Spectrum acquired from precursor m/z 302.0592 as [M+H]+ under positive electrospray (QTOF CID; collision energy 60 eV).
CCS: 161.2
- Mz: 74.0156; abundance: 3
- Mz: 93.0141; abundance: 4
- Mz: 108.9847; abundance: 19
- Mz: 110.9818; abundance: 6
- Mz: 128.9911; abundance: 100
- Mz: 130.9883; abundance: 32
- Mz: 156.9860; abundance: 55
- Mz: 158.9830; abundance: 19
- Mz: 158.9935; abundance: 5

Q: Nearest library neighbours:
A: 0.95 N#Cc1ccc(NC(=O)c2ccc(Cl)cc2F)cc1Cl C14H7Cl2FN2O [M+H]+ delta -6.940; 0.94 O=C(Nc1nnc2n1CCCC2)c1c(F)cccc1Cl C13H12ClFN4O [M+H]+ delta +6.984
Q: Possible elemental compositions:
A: C13H13ClFNO4 (+0.7 ppm), C11H12FN3O4S (-4.4 ppm), C7H13F5NO4P (+5.6 ppm), C12H16NO4PS (-6.1 ppm); 54 CHNOPSFCl formulas within 10 ppm
Q: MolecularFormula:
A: C13H13ClFNO4
Q: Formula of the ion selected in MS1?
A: C13H14ClFNO4+
Q: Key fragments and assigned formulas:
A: 156.9860 C7H3ClFO+, 128.9911 C6H3ClF+, 93.0141 C6H2F+, 74.0156 C6H2+
Q: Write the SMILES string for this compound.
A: O=C(O)CC1CN(C(=O)c2cc(Cl)ccc2F)CCO1
